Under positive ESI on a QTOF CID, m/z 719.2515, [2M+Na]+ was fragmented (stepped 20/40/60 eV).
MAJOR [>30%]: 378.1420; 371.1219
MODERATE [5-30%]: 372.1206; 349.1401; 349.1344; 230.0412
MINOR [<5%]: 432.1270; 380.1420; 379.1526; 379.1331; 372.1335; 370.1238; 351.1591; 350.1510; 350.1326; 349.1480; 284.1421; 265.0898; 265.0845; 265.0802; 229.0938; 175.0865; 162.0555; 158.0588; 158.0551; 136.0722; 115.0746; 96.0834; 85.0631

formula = C17H20N2O6
smiles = COc1cc(C#N)ccc1OCC(=O)N(CC(=O)O)C1CCOCC1
